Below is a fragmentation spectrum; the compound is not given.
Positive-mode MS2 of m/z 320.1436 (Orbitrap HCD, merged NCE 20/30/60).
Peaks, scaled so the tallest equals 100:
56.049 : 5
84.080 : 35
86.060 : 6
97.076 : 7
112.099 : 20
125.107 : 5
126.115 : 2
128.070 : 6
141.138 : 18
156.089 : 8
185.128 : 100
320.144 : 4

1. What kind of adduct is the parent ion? [M+H]+
2. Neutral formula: C16H21N3O2S
3. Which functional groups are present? carboxylic acid, tertiary amine, benzene ring, piperazine, thiazole
4. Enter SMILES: CC(c1nc2ccccc2s1)N1CCN(CCC(=O)O)CC1
